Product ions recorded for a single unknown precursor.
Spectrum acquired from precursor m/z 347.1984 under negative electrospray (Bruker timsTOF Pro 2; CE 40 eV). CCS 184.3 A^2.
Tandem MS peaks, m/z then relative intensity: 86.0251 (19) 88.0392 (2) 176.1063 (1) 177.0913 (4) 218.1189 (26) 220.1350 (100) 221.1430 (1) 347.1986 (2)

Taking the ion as [M-H]-, the neutral mass is 347.1984 + 1.0073 = 348.2057 Da.
Taking C19H28N2O4 from the 31 candidates at 10 ppm (+2.2 ppm error, RDBE 7).
Proposed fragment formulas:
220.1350 C13H18NO2-, loss of C6H9NO2
218.1189 C13H16NO2-, loss of C6H11NO2
86.0251 C3H4NO2-, loss of C16H23NO2
Annotation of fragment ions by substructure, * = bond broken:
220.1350 *OCCN(*)C(=O)c1ccccc1C(C)(C)C
218.1189 *OCCN(*)C(=O)c1ccccc1C(C)(C)C
86.0251 *N(C)CC(=O)O
This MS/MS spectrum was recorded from CN(CC(=O)O)CC1CN(C(=O)c2ccccc2C(C)(C)C)CCO1, which has the formula C19H28N2O4.
